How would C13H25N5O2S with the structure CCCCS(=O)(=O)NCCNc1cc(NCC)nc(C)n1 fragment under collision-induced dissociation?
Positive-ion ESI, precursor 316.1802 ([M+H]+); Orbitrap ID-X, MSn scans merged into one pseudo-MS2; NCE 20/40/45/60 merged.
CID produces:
41.026   21 [C2H3N+]
42.034   18 [C2H4N+]
44.049   20 [C2H6N+]
57.070   19 [C4H9+]
66.021   14
67.029   45
68.037   43
95.060   19 [C5H7N2+]
108.011   12 [C2H6NO2S+]
109.063   47 [C5H7N3+]
110.071   70 [C5H8N3+]
120.056   10 [C6H6N3+]
137.082   100 [C6H9N4+]
137.095   45 [C7H11N3+]
138.090   35 [C6H10N4+]
138.103   29 [C7H12N3+]
165.114   93 [C8H13N4+]
166.121   20 [C8H14N4+]
179.129   92 [C9H15N4+]
316.180   31 [C13H26N5O2S+]
